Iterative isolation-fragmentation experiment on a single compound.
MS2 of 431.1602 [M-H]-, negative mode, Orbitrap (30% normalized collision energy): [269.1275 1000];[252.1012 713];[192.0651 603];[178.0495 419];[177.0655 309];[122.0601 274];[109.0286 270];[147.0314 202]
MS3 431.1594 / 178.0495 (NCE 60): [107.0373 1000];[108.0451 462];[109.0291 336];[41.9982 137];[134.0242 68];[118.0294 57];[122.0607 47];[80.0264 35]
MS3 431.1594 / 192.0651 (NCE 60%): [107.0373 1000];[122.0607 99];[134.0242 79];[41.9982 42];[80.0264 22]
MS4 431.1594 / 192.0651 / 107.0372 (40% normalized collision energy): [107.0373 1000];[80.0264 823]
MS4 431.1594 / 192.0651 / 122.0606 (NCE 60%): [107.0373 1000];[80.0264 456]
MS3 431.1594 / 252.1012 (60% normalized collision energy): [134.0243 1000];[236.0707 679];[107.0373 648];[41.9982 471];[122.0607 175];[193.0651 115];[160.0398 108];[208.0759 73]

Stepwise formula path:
C25H23N2O5-, minus C15H13NO2 gives C10H10NO3-, minus C4H5O2 gives C6H5NO-
C25H23N2O5-, minus C15H13NO2 gives C10H10NO3-, minus C3H2O2 gives C7H8NO-
C25H23N2O5-, minus C9H9NO3 gives C16H14NO2-
FORMULA	C25H24N2O5
NAME	EiM08-08788
SMILES	COc1cccc(NC(=O)C(Cc2ccccc2)NC(=O)C2COc3ccccc3O2)c1
